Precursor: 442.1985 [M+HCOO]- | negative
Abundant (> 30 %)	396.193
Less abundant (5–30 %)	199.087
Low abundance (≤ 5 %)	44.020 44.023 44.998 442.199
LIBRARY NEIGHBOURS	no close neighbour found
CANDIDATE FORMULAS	C22H27N3O4 (+0.4 ppm), C20H29F2N3OS (+0.9 ppm), C17H28ClN7O2 (+2.5 ppm), C15H24F5N7 (-2.6 ppm), C13H26F3N9S (+4.8 ppm); 35 CHNOPSFCl formulas within 5 ppm
FORMULA	C22H27N3O4
NEUTRAL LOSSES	CH2O2 (formic acid from the adduct) to 396.193
SMILES	Cc1cc(Oc2ccncc2)ccc1NC(=O)NCC12CCC(CO)(CC1)OC2
INSTRUMENT	Orbitrap ID-X
COLLISION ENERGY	NCE 15
